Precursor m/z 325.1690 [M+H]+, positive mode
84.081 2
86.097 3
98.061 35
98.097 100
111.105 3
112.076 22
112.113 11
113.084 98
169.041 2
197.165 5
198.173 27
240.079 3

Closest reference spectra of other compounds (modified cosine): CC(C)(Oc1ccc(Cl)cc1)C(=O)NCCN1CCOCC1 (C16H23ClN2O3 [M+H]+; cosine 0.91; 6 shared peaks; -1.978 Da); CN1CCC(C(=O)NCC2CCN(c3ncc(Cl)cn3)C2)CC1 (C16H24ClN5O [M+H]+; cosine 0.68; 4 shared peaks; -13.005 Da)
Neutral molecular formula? C17H25ClN2O2
Determine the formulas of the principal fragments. 113.084 C6H11NO+, 98.097 C6H12N+, 98.061 C5H8NO+
Write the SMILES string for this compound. CC(C)(Oc1ccc(Cl)cc1)C(=O)NCCN1CCCCC1
Instrument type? Bruker timsTOF Pro 2
CE: 40 eV
CCS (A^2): 181.8
